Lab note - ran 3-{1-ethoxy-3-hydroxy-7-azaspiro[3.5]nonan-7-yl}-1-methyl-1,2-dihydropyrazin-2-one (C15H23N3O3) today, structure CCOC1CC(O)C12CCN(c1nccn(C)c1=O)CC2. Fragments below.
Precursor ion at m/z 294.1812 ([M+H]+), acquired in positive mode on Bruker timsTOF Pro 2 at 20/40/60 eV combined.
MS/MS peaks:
Large (30-100%): m/z 138.0667 [C6H8N3O+] / 294.1822 [C15H24N3O3+]
Medium (5-30%): m/z 111.0557 [C5H7N2O+] / 126.0667 [C5H8N3O+] / 152.0824 [C7H10N3O+] / 230.1293 [C13H16N3O+] / 248.1399 [C13H18N3O2+]
CCS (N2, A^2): 168.8
